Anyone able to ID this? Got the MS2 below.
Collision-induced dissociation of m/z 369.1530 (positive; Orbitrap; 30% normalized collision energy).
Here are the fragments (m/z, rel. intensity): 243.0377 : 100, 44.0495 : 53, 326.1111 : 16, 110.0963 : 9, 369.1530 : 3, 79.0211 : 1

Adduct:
[M+H]+
Give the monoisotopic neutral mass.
368.1460
Give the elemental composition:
C17H19F3N4O2
Give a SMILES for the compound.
CN1CC=C(CNC(=O)c2ccc3c(c2)[nH]c(=O)n3CC(F)(F)F)CC1
